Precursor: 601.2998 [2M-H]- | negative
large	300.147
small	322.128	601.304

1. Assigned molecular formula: C15H19N5O2
2. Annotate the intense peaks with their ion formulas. 300.147 C15H18N5O2-
3. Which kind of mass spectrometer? Bruker timsTOF Pro 2
4. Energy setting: 20 eV
5. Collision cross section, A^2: 239.6
